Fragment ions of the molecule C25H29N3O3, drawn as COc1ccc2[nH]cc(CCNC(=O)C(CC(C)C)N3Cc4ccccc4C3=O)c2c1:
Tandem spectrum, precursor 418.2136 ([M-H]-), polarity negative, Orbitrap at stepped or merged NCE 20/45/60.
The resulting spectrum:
large, 30-100%: 418.2109 [C25H28N3O3-],41.9979 [CNO-] | medium, 5-30%: 144.0443 [C9H6NO-],132.0444 [C8H6NO-],157.0520 [C10H7NO-],245.1275 [C14H17N2O2-],131.0366 [C8H5NO-],200.1066 [C13H14NO-],145.0521 [C9H7NO-],202.1222 [C13H16NO-],272.1512 [C16H20N2O2-],403.1873 [C24H25N3O3-],114.0915 [C6H12NO-],227.1174 [C14H15N2O-] | small, 0-5%: 174.0784 [C10H10N2O-],134.0602 [C8H8NO-],189.1020 [C11H13N2O-]
